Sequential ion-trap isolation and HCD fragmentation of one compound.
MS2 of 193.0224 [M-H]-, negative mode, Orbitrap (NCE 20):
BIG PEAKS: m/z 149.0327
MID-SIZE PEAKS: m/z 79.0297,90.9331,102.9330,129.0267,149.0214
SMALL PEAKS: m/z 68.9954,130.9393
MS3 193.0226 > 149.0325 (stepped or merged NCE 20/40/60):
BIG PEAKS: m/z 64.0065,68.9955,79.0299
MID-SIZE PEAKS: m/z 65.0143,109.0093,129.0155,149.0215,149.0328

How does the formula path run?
C6H4F3N2O2- -(CO2)-> C5H4F3N2-
1. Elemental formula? C6H5F3N2O2
2. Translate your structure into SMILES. Cn1ncc(C(=O)O)c1C(F)(F)F
